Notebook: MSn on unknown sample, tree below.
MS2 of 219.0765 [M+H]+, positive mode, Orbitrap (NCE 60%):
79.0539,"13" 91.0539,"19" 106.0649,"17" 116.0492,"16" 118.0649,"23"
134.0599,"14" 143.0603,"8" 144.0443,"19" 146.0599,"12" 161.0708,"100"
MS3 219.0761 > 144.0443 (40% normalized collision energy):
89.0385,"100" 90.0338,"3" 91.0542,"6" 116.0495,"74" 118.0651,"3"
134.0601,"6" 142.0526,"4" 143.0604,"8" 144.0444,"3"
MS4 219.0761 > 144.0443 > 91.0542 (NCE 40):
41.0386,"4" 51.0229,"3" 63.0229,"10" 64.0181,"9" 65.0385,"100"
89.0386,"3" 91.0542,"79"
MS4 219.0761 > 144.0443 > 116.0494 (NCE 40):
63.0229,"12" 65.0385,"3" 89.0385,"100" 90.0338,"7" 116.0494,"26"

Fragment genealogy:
C11H11N2O3+ -(C2H5NO2)-> C9H6NO+ -(CO)-> C8H6N+
- MolecularFormula: C11H10N2O3
- Give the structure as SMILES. Cc1cccc2c(=O)n(CC(=O)O)cnc12
